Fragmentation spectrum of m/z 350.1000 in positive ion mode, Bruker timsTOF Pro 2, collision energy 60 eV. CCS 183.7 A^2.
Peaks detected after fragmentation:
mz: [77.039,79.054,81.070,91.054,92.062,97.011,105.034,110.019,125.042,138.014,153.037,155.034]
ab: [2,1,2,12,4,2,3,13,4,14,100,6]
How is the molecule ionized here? [M+H]+
Which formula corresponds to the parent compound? C16H19N3O2S2
Output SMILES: CCc1sc(C(=O)N2CCCC2C(=O)Nc2nccs2)cc1C
